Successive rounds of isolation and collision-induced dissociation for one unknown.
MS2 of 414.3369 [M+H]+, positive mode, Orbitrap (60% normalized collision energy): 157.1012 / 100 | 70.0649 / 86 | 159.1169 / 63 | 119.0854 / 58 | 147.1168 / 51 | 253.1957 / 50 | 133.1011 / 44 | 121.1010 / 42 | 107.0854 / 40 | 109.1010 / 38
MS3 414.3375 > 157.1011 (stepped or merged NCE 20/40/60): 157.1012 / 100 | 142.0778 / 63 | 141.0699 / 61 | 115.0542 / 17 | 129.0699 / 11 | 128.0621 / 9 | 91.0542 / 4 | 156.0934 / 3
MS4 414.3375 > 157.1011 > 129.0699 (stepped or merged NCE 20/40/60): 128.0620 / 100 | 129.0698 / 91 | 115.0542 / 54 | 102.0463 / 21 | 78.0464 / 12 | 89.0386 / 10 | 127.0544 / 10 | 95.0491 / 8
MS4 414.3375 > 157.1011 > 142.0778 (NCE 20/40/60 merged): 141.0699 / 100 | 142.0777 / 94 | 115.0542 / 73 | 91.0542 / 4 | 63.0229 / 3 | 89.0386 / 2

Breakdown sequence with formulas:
C27H44NO2+ -(C15H31NO2)-> C12H13+ -(C2H4)-> C10H9+
C27H44NO2+ -(C15H31NO2)-> C12H13+ -(CH3)-> C11H10+
formula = C27H43NO2
class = Steroidal alkaloids
smiles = CC1CCC2(NC1)OC1CC3C4CC=C5CC(O)CCC5(C)C4CCC3(C)C1C2C
name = solasodine
